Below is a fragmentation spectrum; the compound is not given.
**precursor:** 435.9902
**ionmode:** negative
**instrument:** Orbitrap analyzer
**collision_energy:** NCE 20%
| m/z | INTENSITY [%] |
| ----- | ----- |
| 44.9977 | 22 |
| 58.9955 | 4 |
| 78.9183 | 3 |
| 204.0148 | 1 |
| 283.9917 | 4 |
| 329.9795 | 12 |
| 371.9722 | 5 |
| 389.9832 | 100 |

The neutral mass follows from [M+HCOO]- as 435.9902 - 44.9982 = 390.9920 Da.
The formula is C14H18BrNO3S2 (+2.2 ppm, RDBE 6).
Can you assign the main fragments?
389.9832 C14H17BrNO3S2-, loss of formic acid from the adduct (CH2O2)
371.9722 C14H15BrNO2S2-, loss of CH4O3
329.9795 C12H13BrNO3S-, loss of C3H6O2S
283.9917 C11H11BrNO3-, loss of C4H8O2S2
78.9183 Br-, loss of C15H19NO5S2; bromide
58.9955 C2H3S-, loss of C13H16BrNO5S
It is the C14H18BrNO3S2 compound drawn as c1c(OC)ccc(Br)c1C(=O)NCC1(O)CSCCSC1.
